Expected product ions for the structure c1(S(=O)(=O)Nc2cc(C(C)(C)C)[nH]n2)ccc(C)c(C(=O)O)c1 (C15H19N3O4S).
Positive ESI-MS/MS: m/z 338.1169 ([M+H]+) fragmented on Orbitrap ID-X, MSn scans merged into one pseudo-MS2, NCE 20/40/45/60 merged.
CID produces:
s (>30%) at m/z 338.117 [C15H20N3O4S+], 139.110 [C7H13N3+], 138.102 [C7H12N3+], 124.087 [C6H10N3+].
m (5-30%) at m/z 145.076, 118.041 [C8H6O+], 94.065 [C6H8N+], 89.039 [C7H5+].
